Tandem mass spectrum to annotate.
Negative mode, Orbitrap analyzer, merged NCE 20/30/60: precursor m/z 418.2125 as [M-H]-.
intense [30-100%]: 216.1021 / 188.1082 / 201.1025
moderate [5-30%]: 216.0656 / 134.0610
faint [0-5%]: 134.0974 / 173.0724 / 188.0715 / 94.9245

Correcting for [M-H]-, the parent compound comes out at 418.2125 + 1.0073 = 419.2198 Da.
Neutral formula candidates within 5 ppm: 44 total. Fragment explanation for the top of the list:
C19H30N7O2P -0.2 ppm, 99%
C20H29F4N3O2 +0.4 ppm, 99%
C20H30ClN7O -0.6 ppm, 99%
C25H29N3O3 -2.7 ppm, 99%
Equal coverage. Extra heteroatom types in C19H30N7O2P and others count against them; C25H29N3O3 stands (-2.7 ppm, RDBE 13).
Peak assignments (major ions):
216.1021 C13H14NO2-, loss of C12H14N2O
216.0656 C12H10NO3-, loss of C13H18N2
201.1025 C12H13N2O-, loss of C13H15NO2
188.1082 C12H14NO-, loss of C13H14N2O2
188.0715 C11H10NO2-, loss of C14H18N2O
173.0724 C10H9N2O-, loss of C15H19NO2
134.0974 C9H12N-, loss of C16H16N2O3
134.0610 C8H8NO-, loss of C17H20N2O2
Fragmentation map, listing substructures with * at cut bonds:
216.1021 *C(=O)CC(*)C(=O)Nc1ccc(C(C)C)cc1
201.1025 *CN(*)c1cccc(NC(=O)C2CCC2)c1
188.0715 *C(=O)C1CC(=O)N(c2cccc(*)c2)C1
173.0724 *Nc1cccc(N2CC(*)CC2=O)c1
Answer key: 1-(3-CYCLOBUTANEAMIDOPHENYL)-5-OXO-N-[4-(PROPAN-2-YL)PHENYL]PYRROLIDINE-3-CARBOXAMIDE (C25H29N3O3); SMILES CC(C)c1ccc(NC(=O)C2CC(=O)N(c3cccc(NC(=O)C4CCC4)c3)C2)cc1
